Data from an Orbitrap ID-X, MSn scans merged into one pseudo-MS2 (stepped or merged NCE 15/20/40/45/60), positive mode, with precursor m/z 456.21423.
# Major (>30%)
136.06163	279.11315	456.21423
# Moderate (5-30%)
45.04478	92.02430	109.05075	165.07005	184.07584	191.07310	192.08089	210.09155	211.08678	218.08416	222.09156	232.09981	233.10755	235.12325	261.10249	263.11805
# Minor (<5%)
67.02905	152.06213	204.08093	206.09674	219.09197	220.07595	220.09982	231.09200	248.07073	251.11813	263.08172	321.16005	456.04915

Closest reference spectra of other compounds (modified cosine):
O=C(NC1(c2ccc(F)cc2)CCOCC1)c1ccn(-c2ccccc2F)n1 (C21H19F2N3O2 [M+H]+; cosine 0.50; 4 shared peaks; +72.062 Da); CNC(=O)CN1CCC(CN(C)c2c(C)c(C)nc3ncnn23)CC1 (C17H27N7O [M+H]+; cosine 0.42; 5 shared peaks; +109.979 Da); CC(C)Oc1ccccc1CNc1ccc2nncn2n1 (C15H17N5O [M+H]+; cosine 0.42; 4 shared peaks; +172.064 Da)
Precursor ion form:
[M+H]+
Neutral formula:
C25H25N7O2
Fragment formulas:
279.11315 C17H15N2O2+; 263.11805 C17H15N2O+; 235.12325 C16H15N2+; 233.10755 C16H13N2+; 210.09155 C14H12NO+; 192.08089 C14H10N+; 184.07584 C12H10NO+; 136.06163 C5H6N5+
Translate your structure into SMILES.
CC(Nc1ncnc(N)c1C#N)c1cc2cccc(-c3ccc(=O)n(C)c3)c2c(=O)n1C(C)C
